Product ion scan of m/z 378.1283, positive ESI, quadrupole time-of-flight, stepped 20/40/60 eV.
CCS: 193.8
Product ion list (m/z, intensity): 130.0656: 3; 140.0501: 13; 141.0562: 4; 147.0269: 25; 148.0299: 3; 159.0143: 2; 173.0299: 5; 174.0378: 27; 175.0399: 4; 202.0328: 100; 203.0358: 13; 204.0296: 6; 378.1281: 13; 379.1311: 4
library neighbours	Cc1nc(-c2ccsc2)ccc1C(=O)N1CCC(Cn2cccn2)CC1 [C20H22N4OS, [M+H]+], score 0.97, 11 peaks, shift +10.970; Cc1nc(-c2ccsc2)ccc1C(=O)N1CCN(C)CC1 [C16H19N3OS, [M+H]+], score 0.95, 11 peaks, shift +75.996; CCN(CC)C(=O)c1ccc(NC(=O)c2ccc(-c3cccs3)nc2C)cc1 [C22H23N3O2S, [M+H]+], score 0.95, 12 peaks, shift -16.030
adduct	[M+H]+
formula	C21H19N3O2S
precursor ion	C21H20N3O2S+
name	2-methyl-N-[2-(2-oxopyrrolidin-1-yl)phenyl]-6-(thiophen-2-yl)pyridine-3-carboxamide
smiles	Cc1nc(-c2cccs2)ccc1C(=O)Nc1ccccc1N1CCCC1=O
